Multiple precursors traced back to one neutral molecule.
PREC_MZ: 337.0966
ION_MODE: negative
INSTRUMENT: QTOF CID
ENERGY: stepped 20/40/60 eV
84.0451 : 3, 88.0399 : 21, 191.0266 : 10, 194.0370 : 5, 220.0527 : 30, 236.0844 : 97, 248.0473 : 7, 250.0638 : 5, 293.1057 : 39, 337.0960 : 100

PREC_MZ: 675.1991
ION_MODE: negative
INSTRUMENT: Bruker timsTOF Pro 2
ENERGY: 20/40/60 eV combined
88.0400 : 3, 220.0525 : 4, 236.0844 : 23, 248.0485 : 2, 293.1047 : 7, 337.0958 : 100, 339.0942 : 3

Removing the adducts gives 338.1039 from 337.0966 as [M-H]-; 338.1032 from 675.1991 as [2M-H]-.
Best-fit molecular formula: C16H19ClN2O4
Key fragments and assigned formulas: from the [M-H]- precursor, 293.1057 C15H18ClN2O2-, 236.0844 C13H15ClNO-, 220.0527 C12H11ClNO-, 191.0266 C11H8ClO-, 88.0399 C3H6NO2-
Assigned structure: CN(CC(=O)O)C(=O)C1CCC(=O)N(C)C1c1cccc(Cl)c1
